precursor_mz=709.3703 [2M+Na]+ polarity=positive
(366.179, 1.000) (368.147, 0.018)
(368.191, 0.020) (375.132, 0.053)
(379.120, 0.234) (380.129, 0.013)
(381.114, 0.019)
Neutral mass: 343.1896. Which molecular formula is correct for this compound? C19H25N3O3. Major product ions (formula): 366.179 C19H25N3NaO3+. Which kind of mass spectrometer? Bruker timsTOF Pro 2. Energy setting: 20 eV. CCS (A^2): 271.2.
